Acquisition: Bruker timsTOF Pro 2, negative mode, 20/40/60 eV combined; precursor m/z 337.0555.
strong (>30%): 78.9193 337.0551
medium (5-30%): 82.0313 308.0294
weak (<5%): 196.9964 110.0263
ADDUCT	[M-H]-
FORMULA	C15H19BrN2O2
FRAGMENTS	308.0294 C14H15BrNO2-; 196.9964 C9H10Br-; 82.0313 C4H4NO-; 78.9193 Br-
GROUPS	amide, lactam, benzene ring, aryl bromide
SMILES	CC(C)(CNC(=O)C1CNC(=O)C1)c1cccc(Br)c1
